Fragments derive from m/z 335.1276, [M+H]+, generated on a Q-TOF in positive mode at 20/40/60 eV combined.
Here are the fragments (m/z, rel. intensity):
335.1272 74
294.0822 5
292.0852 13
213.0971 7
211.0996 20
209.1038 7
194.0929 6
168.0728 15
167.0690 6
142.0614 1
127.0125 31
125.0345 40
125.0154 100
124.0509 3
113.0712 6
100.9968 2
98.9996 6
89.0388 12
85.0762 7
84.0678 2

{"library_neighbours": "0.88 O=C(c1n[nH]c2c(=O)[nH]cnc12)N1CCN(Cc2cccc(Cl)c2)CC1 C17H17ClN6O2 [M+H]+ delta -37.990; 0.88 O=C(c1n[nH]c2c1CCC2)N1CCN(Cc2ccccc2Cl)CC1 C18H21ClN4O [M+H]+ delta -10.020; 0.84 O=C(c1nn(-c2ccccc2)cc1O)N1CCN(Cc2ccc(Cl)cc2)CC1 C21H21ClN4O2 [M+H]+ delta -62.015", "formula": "C16H19ClN4O2", "smiles": "Cc1n[nH]c(C(=O)N2CCN(Cc3cccc(Cl)c3)CC2)c1O"}
